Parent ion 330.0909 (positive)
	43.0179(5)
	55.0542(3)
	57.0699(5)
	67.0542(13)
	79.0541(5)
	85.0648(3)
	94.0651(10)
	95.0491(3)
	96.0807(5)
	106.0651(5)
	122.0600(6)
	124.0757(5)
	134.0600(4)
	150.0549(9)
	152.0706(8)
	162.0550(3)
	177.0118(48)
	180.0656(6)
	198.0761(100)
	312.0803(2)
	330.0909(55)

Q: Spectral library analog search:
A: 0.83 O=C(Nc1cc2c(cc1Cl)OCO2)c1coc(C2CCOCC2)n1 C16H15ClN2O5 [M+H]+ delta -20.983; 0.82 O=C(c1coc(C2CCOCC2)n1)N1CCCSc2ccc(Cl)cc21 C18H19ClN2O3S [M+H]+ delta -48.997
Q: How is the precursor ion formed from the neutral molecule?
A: [M+H]+
Q: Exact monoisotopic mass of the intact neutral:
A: 329.0834
Q: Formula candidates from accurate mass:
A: C16H15N3O3S (+0.6 ppm), C16H12F5NO (-0.9 ppm), C9H15N9OS2 (-1.4 ppm), C16H13ClFN5 (-2.2 ppm), C10H21Cl2N5OS (-2.3 ppm); 37 CHNOPSFCl formulas within 5 ppm
Q: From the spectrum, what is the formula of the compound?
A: C16H15N3O3S
Q: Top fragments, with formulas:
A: 177.0118 C8H5N2OS+, 152.0706 C8H10NO2+, 150.0549 C8H8NO2+, 94.0651 C6H8N+, 67.0542 C5H7+
Q: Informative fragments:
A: 57.0699 = butyl cation
Q: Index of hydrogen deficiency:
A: 11
Q: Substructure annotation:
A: amide; benzene ring; thiazole
Q: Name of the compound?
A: N-(1,3-benzothiazol-6-yl)-2-(oxan-4-yl)-1,3-oxazole-4-carboxamide
Q: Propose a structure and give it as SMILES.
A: O=C(Nc1ccc2ncsc2c1)c1coc(C2CCOCC2)n1
Q: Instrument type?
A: Orbitrap ID-X, MSn scans merged into one pseudo-MS2
Q: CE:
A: stepped or merged NCE 20/30/40/60
